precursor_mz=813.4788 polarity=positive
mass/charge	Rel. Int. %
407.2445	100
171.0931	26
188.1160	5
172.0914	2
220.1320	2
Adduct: [2M+H]+. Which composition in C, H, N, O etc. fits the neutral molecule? C24H30N4O2. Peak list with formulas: 407.2445 C24H31N4O2+; 171.0931 C11H11N2+. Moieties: amide; benzene ring; imidazole. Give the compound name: 2-[(adamantan-1-yl)formamido]-N-{1-[4-(1H-imidazol-1-yl)phenyl]ethyl}acetamide. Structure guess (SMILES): CC(NC(=O)CNC(=O)C12CC3CC(CC(C3)C1)C2)c1ccc(-n2ccnc2)cc1. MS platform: Bruker timsTOF Pro 2. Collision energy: 60 eV. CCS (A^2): 282.3.
